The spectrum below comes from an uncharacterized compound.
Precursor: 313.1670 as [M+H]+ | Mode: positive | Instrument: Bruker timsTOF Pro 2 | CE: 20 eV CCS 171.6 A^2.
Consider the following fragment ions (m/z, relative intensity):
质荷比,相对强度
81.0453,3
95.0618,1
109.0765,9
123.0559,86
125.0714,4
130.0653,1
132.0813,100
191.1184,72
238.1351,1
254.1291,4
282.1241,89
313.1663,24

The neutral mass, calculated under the [M+H]+ assumption, is 313.1670 - 1.0073 = 312.1597 Da.
10 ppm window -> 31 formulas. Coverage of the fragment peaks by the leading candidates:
C17H20N4O2 +3.5 ppm, 100%
C12H21ClN8 +6.3 ppm, 98%
C10H17FN10O +8.5 ppm, 100%
Coverage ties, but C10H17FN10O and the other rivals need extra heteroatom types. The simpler C17H20N4O2 is right (+3.5 ppm; RDBE 10).
Fragment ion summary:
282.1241 C16H16N3O2+, loss of methylamine (CH5N)
191.1184 C11H15N2O+, loss of C6H6N2O
132.0813 C9H10N+, loss of C8H11N3O2
123.0559 C6H7N2O+, loss of C11H14N2O
109.0765 C6H9N2+, loss of C11H12N2O2
Which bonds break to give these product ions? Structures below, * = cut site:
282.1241 *C(=O)C1Cc2ccccc2CN1C(=O)CCc1c[nH]cn1
191.1184 *N1Cc2ccccc2CC1C(=O)NC
132.0813 *C1Cc2ccccc2CN1*
123.0559 *C(=O)CCc1c[nH]cn1
The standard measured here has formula C17H20N4O2 and structure CNC(=O)C1Cc2ccccc2CN1C(=O)CCc1c[nH]cn1.
